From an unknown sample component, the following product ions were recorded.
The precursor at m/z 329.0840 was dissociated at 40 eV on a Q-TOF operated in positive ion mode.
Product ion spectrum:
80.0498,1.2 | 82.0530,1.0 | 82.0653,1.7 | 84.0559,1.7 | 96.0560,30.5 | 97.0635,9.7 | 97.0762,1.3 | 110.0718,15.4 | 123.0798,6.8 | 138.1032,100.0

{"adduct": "[M+H]+", "formula": "C13H17ClN4O2S", "smiles": "Cc1nnc(C(NS(=O)(=O)c2ccc(Cl)cc2)C(C)C)[nH]1"}
